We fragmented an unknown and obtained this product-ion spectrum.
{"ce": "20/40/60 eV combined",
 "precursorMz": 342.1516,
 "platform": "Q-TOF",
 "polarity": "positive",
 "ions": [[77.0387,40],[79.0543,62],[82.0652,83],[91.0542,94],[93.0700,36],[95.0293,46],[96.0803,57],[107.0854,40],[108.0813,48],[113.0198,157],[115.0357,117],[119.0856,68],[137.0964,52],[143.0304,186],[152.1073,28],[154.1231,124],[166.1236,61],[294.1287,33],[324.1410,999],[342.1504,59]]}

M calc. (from [M+H]+): 342.1516 - 1.0073 = 341.1443 Da
Taking C17H21F2NO4 from the 48 candidates at 10 ppm (+1.3 ppm error, RDBE 7).
Interpretation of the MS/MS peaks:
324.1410 C17H20F2NO3+, loss of water (H2O)
154.1231 C9H16NO+, loss of C8H6F2O3
143.0304 C7H5F2O+, loss of C10H17NO3
115.0357 C6H5F2+, loss of C11H17NO4
113.0198 C6H3F2+, loss of C11H19NO4
91.0542 C7H7+, loss of C10H15F2NO4
82.0652 C5H8N+, loss of C12H14F2O4
Proposed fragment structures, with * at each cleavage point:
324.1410 *C1(C2CCOC2)CCN(C(=O)COc2cc(F)cc(F)c2)CC1
154.1231 *N1CCC(*)(C2CCOC2)CC1
143.0304 *COc1cc(F)cc(F)c1
115.0357 *c1cc(F)cc(F)c1
Candidate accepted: O=C(COc1cc(F)cc(F)c1)N1CCC(O)(C2CCOC2)CC1, C17H21F2NO4.
